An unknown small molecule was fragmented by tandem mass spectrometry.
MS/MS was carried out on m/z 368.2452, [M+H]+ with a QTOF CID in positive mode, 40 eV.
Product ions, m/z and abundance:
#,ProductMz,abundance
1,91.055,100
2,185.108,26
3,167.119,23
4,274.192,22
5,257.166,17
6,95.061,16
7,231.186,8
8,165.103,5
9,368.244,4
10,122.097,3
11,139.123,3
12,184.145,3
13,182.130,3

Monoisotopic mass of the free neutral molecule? 367.2372. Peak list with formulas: 274.192 C16H24N3O+, 257.166 C16H21N2O+, 167.119 C9H15N2O+, 95.061 C5H7N2+, 91.055 C7H7+. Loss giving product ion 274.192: C5H6N2. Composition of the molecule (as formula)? C21H29N5O. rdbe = 10. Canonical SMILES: CC(NC(=O)N1CCC2(CCN(Cc3ccccc3)CC2)C1)c1cn[nH]c1.
